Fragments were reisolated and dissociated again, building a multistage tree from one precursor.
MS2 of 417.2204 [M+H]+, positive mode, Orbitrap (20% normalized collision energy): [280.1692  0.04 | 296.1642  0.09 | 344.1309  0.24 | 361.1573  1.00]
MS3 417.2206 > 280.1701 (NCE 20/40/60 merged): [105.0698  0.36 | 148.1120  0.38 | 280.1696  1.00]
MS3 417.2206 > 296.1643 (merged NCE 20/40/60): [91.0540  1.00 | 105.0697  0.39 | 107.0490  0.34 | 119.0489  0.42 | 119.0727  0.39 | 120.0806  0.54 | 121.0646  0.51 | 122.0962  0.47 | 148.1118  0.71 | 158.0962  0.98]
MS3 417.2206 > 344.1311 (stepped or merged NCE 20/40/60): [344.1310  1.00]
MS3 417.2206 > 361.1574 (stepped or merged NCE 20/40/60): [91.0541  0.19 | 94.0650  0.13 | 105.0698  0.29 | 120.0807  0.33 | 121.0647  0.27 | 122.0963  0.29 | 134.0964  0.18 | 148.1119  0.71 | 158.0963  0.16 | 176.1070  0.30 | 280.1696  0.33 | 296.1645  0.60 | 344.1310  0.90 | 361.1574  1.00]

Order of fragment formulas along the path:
C23H33N2O3S+ -(C4H11NO2S)-> C19H22NO+
C23H33N2O3S+ -(C4H11N)-> C19H22NO3S+
C23H33N2O3S+ -(C4H8)-> C19H25N2O3S+
Which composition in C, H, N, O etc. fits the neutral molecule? C23H32N2O3S. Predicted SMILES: CCc1cccc(CC)c1NC(=O)CCc1ccc(S(=O)(=O)NC(C)(C)C)cc1.
